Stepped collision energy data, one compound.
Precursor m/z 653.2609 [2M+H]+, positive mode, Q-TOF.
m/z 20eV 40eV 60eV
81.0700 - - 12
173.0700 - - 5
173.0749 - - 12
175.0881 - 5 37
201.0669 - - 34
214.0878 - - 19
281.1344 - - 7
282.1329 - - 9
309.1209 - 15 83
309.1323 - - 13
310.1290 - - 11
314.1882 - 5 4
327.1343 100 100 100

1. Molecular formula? C18H18N2O4
2. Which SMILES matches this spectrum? O=C(O)C1CC=CCC1C(=O)Nc1ccc2oc(C3CC3)nc2c1
